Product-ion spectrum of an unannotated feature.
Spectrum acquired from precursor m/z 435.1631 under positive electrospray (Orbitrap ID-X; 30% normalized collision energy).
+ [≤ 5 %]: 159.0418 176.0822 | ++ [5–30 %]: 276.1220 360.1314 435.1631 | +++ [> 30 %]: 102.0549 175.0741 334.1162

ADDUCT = [M+H]+
FRAGMENTS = 360.1314 C19H17F3N3O+; 334.1162 C17H15F3N3O+; 175.0741 C9H9N3O+; 159.0418 C8H6F3+; 102.0549 C4H8NO2+
FORMULA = C21H21F3N4O3
RDBE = 12
SMILES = Cc1nc2ccc(NCc3cccc(C(F)(F)F)c3)cc2n(CCNC(=O)CO)c1=O
